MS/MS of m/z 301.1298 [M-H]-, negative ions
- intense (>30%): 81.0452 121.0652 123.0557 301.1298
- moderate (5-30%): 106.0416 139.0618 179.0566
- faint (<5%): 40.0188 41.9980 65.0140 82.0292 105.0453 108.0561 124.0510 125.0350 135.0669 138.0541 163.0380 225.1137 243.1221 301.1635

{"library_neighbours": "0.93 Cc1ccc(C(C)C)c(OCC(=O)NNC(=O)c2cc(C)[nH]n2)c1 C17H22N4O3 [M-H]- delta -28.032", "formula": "C15H18N4O3", "smiles": "CCc1ccc(OCC(=O)NNC(=O)c2cc(C)[nH]n2)cc1", "instrument": "Orbitrap ID-X", "collision_energy": "stepped or merged NCE 20/30/60"}
